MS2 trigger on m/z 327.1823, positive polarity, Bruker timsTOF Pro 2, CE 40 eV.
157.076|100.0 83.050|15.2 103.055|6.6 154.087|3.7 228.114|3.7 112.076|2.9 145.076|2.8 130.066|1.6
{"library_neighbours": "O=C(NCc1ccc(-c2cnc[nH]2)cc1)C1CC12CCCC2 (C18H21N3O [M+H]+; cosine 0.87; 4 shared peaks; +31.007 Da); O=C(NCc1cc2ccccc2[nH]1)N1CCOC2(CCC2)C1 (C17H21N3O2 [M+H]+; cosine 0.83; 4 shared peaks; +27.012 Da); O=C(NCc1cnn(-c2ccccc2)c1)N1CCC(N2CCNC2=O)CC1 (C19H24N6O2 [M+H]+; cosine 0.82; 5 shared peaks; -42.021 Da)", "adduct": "[M+H]+", "neutral_mass": "326.1743", "formula": "C18H22N4O2", "fragments": "228.114 C13H14N3O+; 157.076 C10H9N2+; 154.087 C8H12NO2+; 83.050 C5H7O+", "smiles": "CC1CC1C(=O)NCCC(=O)NCc1ncc(-c2ccccc2)[nH]1", "name": "3-[(2-methylcyclopropyl)formamido]-N-[(5-phenyl-1H-imidazol-2-yl)methyl]propanamide"}
